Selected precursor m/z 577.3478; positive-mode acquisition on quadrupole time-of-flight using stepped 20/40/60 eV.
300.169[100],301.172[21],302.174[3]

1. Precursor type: [2M+Na]+
2. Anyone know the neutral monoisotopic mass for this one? 277.1790
3. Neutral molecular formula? C15H23N3O2
4. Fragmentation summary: 300.169 C15H23N3NaO2+
